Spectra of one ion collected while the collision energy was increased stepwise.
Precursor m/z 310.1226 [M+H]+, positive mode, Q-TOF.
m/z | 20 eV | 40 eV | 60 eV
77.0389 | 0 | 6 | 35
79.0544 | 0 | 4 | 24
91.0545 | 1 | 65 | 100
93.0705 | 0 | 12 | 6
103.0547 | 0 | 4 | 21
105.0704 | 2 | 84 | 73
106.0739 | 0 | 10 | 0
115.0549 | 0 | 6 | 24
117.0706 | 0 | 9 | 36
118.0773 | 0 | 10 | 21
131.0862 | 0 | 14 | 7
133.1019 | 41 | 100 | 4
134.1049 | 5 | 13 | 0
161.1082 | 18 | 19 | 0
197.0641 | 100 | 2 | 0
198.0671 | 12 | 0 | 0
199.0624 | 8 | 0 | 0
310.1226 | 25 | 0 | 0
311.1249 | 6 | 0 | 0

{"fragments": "197.0641 C10H13O2S+, 133.1019 C10H13+, 131.0862 C10H11+, 118.0773 C9H10+, 117.0706 C9H9+, 115.0549 C9H7+, 79.0544 C6H7+, 77.0389 C6H5+", "formula": "C14H19N3O3S", "smiles": "Cc1noc(CNS(=O)(=O)c2ccc(C(C)(C)C)cc2)n1", "name": "4-tert-butyl-N-[(3-methyl-1,2,4-oxadiazol-5-yl)methyl]benzene-1-sulfonamide"}
